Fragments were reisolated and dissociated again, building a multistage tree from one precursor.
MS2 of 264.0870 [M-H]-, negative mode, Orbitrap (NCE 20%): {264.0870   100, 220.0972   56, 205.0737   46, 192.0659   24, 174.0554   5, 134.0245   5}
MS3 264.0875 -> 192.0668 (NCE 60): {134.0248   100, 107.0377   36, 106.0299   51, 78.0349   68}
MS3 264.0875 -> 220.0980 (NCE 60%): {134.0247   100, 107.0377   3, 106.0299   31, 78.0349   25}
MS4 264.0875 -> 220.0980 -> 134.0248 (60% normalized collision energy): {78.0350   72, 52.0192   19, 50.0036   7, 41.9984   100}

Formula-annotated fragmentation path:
C13H14NO5- -(C3H4O2)-> C10H10NO3-
C13H14NO5- -(CO2)-> C12H14NO3- -(C5H10O)-> C7H4NO2-
Formula: C13H15NO5
Smiles: COc1ccc(NC(=O)C2CCCO2)c(C(=O)O)c1
Name: 5-methoxy-2-[(2S)-oxolane-2-amido]benzoic acid
